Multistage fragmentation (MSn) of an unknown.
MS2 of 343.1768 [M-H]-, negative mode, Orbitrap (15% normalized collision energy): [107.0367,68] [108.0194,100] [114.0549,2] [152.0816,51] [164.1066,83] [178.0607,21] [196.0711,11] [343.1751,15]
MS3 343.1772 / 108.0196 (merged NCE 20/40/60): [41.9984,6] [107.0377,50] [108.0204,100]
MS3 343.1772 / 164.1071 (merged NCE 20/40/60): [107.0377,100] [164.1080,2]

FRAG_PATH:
C18H23N4O3-, minus C14H21NO2 gives C4H2N3O-
C18H23N4O3-, minus C8H9N3O2 gives C10H14NO-
formula: C18H24N4O3
smiles: CCCCOc1ccc(NC(=O)Nc2cnn(C3CCOC3)c2)cc1
